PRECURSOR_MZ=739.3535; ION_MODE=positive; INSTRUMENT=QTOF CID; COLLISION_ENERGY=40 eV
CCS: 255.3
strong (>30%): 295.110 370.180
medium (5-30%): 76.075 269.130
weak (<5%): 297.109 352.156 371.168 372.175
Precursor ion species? [2M+H]+. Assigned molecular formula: C17H27N3O4S. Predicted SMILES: CCS(=O)(=O)c1ccc(N2CCC(NC(=O)NC(C)CO)CC2)cc1.
